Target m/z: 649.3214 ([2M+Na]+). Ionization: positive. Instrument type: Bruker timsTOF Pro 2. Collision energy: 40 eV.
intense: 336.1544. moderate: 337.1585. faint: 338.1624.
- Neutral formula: C15H19N7O
- Can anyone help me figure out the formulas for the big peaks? 336.1544 C15H19N7NaO+
- What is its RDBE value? 10
